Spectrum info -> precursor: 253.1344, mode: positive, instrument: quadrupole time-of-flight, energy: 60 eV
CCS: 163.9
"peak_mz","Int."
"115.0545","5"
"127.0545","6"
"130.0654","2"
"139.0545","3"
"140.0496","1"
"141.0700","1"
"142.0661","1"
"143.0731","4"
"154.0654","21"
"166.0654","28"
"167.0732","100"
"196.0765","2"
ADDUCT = [M+H]+
NEUTRAL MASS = 252.1263
PRECURSOR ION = C16H17N2O+
FORMULA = C16H16N2O
SMILES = C1(c2ccnc3ccccc23)CC1C(=O)NC1CC1
